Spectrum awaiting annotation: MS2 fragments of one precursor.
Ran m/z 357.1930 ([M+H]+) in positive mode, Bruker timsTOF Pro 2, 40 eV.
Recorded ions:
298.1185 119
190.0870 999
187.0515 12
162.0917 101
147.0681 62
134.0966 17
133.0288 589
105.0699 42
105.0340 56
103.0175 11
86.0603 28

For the [M+H]+ case the neutral comes to 357.1930 - 1.0073 = 356.1857 Da.
Mass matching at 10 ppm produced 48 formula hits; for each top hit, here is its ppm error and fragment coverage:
C12H24N10OS +0.6 ppm, 100%
C17H29N2O4P -2.2 ppm, 100%
C19H24N4O3 +2.5 ppm, 100%
Candidate C19H24N4O3 preferred (+2.5 ppm, RDBE 10); candidates such as C12H24N10OS achieve the same coverage only with more heteroatom kinds.
Proposed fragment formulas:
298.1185 C16H16N3O3+, loss of C3H9N
190.0870 C11H12NO2+, loss of C8H13N3O
162.0917 C10H12NO+, loss of C9H13N3O2
133.0288 C8H5O2+, loss of C11H20N4O
105.0340 C7H5O+, loss of C12H20N4O2; benzoyl
Compound: CCN(C)C(=O)c1cccc(C(=O)N2CCC(c3nc(C)no3)CC2)c1; Formula: C19H24N4O3
